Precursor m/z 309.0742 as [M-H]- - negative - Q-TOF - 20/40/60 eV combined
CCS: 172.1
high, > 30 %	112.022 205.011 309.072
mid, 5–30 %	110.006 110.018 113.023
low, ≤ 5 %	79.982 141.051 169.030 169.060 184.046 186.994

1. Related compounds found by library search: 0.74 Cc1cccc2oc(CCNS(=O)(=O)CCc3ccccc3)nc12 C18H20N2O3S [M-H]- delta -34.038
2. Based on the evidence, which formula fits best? C14H18N2O2S2
3. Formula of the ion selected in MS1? C14H17N2O2S2-
4. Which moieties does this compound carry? sulfonamide, benzene ring, thiazole
5. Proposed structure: Cc1cnc(CCNS(=O)(=O)Cc2ccccc2C)s1
